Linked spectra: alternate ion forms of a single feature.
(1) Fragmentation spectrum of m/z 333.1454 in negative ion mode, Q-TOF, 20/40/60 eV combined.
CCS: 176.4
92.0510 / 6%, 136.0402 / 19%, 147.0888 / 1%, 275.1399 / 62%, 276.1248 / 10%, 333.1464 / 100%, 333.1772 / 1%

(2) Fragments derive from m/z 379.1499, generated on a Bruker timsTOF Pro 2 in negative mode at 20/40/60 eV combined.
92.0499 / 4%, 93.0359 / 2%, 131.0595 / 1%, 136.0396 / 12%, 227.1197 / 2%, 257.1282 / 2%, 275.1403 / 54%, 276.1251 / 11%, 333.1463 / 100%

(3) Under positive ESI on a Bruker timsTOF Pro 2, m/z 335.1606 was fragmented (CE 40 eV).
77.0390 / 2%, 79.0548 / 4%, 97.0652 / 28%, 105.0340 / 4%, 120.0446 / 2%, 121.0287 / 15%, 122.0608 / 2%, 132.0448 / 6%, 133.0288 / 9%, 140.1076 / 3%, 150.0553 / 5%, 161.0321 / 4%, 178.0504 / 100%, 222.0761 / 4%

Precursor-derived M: 334.1527 from 333.1454 as [M-H]-; 334.1517 from 379.1499 as [M+HCOO]-; 334.1533 from 335.1606 as [M+H]+.
{"formula": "C17H22N2O5", "fragments": "from the [M+H]+ precursor, 178.0504 C9H8NO3+; 133.0288 C8H5O2+; 132.0448 C8H6NO+; 121.0287 C7H5O2+; 97.0652 C6H9O+", "smiles": "NC(=O)COc1cccc(C(=O)N2CCOC3(CCCOC3)C2)c1", "name": "2-(3-{1,8-dioxa-4-azaspiro[5.5]undecane-4-carbonyl}phenoxy)acetamide"}
